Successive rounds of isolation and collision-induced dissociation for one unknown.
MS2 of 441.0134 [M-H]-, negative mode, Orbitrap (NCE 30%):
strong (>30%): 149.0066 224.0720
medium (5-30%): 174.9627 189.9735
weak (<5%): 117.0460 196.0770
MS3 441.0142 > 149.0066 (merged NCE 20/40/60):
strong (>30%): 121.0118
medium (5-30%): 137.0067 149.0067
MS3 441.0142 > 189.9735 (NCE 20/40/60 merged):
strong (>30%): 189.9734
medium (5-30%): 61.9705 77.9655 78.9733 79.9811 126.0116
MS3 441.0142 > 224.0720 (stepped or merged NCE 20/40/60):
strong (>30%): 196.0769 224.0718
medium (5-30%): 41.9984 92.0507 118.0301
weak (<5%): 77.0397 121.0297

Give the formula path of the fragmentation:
C21H14ClN2O3S2- -(C13H9ClN2O2S)-> C8H5OS-
Question: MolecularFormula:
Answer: C21H15ClN2O3S2
Question: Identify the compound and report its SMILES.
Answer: O=C1C(c2ccccc2)SC(=NS(=O)(=O)c2ccc(Cl)cc2)N1c1ccccc1
